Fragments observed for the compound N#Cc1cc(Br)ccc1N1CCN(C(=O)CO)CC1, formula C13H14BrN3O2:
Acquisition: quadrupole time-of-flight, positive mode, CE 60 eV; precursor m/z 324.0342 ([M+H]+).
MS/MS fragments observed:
m=222.9863 h=15
m=206.9551 h=19
m=169.0767 h=21
m=144.0686 h=100
m=143.0737 h=33
m=143.0608 h=49
m=132.0683 h=20
m=130.0648 h=21
m=118.0535 h=14
m=117.0580 h=65
